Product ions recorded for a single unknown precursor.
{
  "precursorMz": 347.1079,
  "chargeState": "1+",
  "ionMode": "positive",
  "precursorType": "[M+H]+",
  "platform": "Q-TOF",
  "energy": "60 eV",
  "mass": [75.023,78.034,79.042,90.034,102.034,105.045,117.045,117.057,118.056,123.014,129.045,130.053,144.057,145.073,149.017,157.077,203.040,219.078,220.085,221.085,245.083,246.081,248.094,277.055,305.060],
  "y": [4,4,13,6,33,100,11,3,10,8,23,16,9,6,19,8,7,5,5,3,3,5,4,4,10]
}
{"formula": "C18H14N6S", "smiles": "c1ccc2nc(Sc3nnc(-c4ccncc4)n3C3CC3)cnc2c1"}
